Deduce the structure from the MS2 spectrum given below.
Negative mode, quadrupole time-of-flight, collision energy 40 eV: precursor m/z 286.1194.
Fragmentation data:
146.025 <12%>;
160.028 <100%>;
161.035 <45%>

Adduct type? [M-H]-
Molecular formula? C15H17N3O3
Q: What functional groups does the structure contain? amide; benzene ring
Give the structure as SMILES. O=C(Cn1[nH]c(=O)c2ccccc2c1=O)NCC1CCC1
Molecule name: N-(cyclobutylmethyl)-2-(1,4-dioxo-1,2,3,4-tetrahydrophthalazin-2-yl)acetamide
